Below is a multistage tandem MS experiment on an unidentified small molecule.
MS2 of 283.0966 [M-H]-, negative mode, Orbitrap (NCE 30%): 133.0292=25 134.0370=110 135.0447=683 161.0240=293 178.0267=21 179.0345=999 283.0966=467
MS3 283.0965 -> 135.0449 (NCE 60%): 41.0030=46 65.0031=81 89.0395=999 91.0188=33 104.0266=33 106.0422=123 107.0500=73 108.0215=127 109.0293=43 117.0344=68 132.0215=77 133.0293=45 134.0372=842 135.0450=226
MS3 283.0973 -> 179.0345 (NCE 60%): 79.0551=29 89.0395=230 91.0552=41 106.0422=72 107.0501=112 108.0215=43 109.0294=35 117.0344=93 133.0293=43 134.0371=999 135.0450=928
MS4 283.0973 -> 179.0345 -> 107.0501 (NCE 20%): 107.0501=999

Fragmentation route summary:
C17H15O4- -(C9H8O2)-> C8H7O2-
C17H15O4- -(C8H8)-> C9H7O4- -(C2O3)-> C7H7O-
FORMULA	C17H16O4
CLASS	Cinnamic acids and derivatives / Hydroxycinnamic acids and derivatives
SMILES	O=C(C=Cc1ccc(O)c(O)c1)OCCc1ccccc1
NAME	Caffeic acid phenethyl ester
REPORTED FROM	Populus violascens, Populus szechuanica, Populus deltoides
